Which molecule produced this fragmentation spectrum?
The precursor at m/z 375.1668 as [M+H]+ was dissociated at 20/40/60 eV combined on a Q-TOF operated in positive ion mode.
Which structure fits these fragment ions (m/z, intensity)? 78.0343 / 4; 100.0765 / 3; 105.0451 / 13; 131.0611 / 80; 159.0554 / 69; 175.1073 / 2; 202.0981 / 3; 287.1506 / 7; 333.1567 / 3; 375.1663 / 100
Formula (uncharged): C18H22N4O5. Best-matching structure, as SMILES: CC(=O)N(CC(=O)O)CC1CN(C(=O)Cc2cn3ccccc3n2)CCO1.
